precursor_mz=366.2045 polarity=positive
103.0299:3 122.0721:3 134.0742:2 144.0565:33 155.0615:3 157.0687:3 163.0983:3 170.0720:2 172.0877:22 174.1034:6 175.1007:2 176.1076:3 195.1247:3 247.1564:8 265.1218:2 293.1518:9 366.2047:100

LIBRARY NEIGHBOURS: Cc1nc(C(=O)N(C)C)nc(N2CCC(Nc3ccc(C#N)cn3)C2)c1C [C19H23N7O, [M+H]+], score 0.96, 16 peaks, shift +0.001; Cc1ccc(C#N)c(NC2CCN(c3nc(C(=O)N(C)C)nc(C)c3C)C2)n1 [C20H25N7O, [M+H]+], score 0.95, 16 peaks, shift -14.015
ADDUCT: [M+H]+
FORMULA: C19H23N7O
SMILES: Cc1nc(C(=O)N(C)C)nc(N2CCC(Nc3cccc(C#N)n3)C2)c1C
INSTRUMENT: Bruker timsTOF Pro 2
COLLISION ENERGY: 20/40/60 eV combined
CCS: 182.8
